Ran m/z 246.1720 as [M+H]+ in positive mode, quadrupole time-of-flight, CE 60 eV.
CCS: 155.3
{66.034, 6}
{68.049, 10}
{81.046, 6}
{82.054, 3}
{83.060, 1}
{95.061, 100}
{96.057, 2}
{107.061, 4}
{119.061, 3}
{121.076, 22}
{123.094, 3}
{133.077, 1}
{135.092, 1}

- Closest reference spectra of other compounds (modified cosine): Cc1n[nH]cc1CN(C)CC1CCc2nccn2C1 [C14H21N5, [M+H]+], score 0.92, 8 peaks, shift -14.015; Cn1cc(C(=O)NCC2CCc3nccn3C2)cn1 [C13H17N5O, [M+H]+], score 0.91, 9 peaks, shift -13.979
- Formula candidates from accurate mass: C10H20FN5O (-1.9 ppm), C13H19N5 (+2.8 ppm), C12H24ClN3 (-4.7 ppm), C12H23NO4 (+8.2 ppm)
- What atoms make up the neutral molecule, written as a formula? C13H19N5
- What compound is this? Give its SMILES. Cc1n[nH]cc1CNCC1CCc2nccn2C1
